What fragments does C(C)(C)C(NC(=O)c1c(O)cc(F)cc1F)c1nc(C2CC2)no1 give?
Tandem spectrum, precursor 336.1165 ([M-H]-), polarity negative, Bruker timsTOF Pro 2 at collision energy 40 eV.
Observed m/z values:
m/z | Abundance | assignment
89.003 | 6 | C6HO-
128.007 | 3 | 
129.015 | 100 | C6H3F2O-
152.999 | 9 | 
154.011 | 29 | C7H2F2NO-
206.062 | 3 | C11H9FNO2-
226.069 | 4 | C11H10F2NO2-
251.065 | 10 | 
